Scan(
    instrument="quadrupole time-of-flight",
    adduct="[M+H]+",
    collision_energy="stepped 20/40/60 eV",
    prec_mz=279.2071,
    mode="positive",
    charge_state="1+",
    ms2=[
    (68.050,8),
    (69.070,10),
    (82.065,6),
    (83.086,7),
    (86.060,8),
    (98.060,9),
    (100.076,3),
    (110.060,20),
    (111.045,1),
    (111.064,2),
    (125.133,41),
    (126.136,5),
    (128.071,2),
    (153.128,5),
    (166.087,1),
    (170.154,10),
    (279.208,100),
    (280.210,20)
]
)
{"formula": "C16H26N2O2", "smiles": "Cc1noc(C)c1CNC(=O)C1(C)CCC(C)C1(C)C"}
